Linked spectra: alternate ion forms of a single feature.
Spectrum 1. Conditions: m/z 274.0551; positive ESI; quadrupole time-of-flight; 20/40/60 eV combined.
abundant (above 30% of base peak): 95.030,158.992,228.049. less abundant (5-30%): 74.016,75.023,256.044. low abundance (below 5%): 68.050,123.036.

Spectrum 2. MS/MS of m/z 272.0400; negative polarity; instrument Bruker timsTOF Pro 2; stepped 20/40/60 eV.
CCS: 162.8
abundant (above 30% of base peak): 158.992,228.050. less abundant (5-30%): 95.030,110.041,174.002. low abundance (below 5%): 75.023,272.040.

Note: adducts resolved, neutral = 273.0478 from 274.0551 as [M+H]+, 273.0473 from 272.0400 as [M-H]-.
formula	C11H12FNO4S
fragments	from the [M+H]+ precursor, 256.044 C11H11FNO3S+, 228.049 C10H11FNO2S+, 158.992 C6H4FO2S+, 95.030 C6H4F+, 75.023 C6H3+
smiles	c1c(F)cccc1S(=O)(=O)N1CCC(C(=O)O)C1
